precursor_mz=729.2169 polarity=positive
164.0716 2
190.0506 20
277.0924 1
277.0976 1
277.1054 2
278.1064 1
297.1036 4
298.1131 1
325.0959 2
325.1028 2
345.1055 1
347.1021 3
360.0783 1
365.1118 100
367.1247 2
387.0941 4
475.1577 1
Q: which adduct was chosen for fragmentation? [2M+H]+
Give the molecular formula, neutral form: C18H15F3N2O3
Which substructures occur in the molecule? amide; carbamate; benzene ring; trifluoromethyl
Deduced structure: c1(CC(F)(F)F)ccccc1NC(=O)c1cccc(N2CCOC2=O)c1
Instrument: Bruker timsTOF Pro 2
Which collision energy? stepped 20/40/60 eV
CCS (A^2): 248.3
